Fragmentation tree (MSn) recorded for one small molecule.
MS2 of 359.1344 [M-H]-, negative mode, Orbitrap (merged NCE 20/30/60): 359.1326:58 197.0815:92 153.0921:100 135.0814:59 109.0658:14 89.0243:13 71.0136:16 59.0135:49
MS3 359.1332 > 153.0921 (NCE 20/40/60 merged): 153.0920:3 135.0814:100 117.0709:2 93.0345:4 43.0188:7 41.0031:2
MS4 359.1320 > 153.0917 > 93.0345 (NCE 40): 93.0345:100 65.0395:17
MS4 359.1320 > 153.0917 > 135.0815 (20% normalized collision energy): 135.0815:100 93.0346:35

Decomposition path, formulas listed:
C16H23O9- -(C7H10O7)-> C9H13O2- -(C3H8O)-> C6H5O-
C16H23O9- -(C7H10O7)-> C9H13O2- -(H2O)-> C9H11O-
- What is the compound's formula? C16H24O9
- Pathway/superclass/class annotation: Terpenoids; Monoterpenoids; Iridoids monoterpenoids
- Predicted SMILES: CC1CCC2C(C(=O)O)=COC(OC3OC(CO)C(O)C(O)C3O)C12
- Which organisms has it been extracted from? Argylia radiata, Nepeta cataria, Pedicularis verticillata and others
